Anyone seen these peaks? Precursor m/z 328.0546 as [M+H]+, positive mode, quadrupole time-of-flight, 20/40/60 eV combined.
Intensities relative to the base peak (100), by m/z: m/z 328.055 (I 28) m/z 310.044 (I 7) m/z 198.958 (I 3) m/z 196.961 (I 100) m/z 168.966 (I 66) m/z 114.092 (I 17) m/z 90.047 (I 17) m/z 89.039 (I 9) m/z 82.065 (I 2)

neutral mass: 327.0470
precursor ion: C14H19BrNO3+
fragments: 196.961 C8H6BrO+, 168.966 C7H6Br+, 114.092 C6H12NO+, 90.047 C7H6+, 89.039 C7H5+
formula: C14H18BrNO3
rdbe: 6
groups: amide, alcohol, methoxy, benzene ring, pyrrolidine, aryl bromide
smiles: c1(C(=O)N2CC(OC)CC2CO)cc(Br)ccc1C
